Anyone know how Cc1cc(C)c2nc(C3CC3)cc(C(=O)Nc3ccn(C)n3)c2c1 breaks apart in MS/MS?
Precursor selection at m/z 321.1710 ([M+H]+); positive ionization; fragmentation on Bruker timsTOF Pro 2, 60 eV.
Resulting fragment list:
M (5-30%): [128.0623	156.0811 [C11H10N+]]
S (>30%): [167.0735 [C12H9N+]	180.0814 [C13H10N+]	181.0891 [C13H11N+]	182.0966 [C13H12N+]	196.1127 [C14H14N+]	197.1198 [C14H15N+]]
